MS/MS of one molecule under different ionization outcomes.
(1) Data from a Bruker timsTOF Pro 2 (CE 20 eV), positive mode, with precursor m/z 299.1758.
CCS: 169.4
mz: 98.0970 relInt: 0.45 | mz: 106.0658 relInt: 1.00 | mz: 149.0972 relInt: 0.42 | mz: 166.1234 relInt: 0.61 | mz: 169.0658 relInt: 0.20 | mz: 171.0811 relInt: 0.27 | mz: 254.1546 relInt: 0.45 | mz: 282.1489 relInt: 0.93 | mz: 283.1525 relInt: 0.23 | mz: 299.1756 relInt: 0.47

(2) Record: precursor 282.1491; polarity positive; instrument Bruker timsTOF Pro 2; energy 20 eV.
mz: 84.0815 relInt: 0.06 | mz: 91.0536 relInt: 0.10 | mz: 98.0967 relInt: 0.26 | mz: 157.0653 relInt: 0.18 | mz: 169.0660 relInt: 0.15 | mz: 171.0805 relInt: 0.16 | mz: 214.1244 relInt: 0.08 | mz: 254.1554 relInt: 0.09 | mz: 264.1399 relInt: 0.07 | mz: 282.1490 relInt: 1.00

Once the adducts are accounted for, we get 298.1685 from 299.1758 as [M+H]+; 298.1684 from 282.1491 as [M+H-NH3]+.
What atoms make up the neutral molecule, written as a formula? C18H22N2O2. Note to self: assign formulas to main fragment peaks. from the [M+H-NH3]+ precursor, 254.1554 C17H20NO+, 171.0805 C12H11O+, 169.0660 C12H9O+, 98.0967 C6H12N+, 91.0536 C7H7+. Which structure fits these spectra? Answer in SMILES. CC1CCN(C(=O)C(N)c2ccccc2)C(c2ccco2)C1.
